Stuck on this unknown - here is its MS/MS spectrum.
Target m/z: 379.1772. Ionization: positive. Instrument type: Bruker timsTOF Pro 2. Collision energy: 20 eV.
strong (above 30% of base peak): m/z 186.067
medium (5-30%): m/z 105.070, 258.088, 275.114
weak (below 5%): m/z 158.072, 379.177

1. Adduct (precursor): [M+H]+
2. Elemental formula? C21H22N4O3
3. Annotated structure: n1[nH]c(C)nc1-c1cccc(C(=O)OC(C)C(=O)NC(C)c2ccccc2)c1
